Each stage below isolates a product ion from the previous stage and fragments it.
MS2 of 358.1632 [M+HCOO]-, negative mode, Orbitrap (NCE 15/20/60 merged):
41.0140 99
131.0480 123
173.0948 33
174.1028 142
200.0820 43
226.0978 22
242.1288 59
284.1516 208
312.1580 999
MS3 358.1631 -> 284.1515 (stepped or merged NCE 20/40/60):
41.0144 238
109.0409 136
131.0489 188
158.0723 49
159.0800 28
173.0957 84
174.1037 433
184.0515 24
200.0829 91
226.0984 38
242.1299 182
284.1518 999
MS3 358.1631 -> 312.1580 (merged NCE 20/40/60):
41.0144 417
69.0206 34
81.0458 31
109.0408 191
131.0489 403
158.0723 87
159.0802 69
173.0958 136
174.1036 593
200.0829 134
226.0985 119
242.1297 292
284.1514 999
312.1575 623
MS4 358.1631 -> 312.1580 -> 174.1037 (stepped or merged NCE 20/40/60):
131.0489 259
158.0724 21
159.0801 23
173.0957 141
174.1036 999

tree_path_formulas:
C16H20N7O3- -(CH2O2)-> C15H18N7O- -(C5H6N4O)-> C10H12N3-
- Which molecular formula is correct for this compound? C15H19N7O
- Identify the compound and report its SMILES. CC(C)c1nc2ccc(NC(=O)CCCn3cnnn3)cc2[nH]1
